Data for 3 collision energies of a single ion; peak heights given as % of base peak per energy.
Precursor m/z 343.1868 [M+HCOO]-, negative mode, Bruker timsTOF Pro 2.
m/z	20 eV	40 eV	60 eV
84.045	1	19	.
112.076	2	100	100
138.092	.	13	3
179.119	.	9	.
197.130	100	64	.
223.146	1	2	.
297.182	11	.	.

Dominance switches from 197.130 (C10H17N2O2-) to 112.076 (C6H10NO-) across the collision energy range.
Main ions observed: 297.182 C15H25N2O4-, 197.130 C10H17N2O2-, 138.092 C8H12NO-, 112.076 C6H10NO-, 84.045 C4H6NO-. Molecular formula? C15H26N2O4. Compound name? methyl 3-[3-(cyclopentylformamido)butanamido]butanoate. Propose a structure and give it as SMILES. COC(=O)CC(C)NC(=O)CC(C)NC(=O)C1CCCC1.
